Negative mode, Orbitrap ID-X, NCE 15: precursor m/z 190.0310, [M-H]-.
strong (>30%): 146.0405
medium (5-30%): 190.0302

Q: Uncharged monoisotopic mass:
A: 191.0383
Q: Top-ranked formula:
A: C10H6FNO2
Q: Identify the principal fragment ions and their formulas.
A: 146.0405 C9H5FN-
Q: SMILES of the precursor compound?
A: O=C(O)c1ccc(F)c2ccncc12
